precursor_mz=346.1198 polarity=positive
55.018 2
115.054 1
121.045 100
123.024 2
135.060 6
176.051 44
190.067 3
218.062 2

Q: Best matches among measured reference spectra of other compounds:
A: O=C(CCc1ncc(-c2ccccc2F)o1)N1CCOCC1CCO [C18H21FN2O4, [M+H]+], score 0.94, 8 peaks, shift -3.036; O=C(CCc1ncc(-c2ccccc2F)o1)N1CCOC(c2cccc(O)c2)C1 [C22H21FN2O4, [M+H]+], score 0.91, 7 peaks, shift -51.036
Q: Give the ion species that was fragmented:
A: [M+H]+
Q: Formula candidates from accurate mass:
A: C17H16FN3O4 (+0.1 ppm), C14H17F2N3O5 (-3.2 ppm), C12H26Cl2N3O2P (-4.2 ppm); 41 CHNOPSFCl formulas within 5 ppm
Q: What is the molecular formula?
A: C17H16FN3O4
Q: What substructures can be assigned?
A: amide, imide, benzene ring, aryl fluoride
Q: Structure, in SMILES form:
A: O=C1CCC(NC(=O)CCc2ncc(-c3ccc(F)cc3)o2)C(=O)N1
Q: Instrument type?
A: Orbitrap ID-X
Q: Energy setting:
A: NCE 60
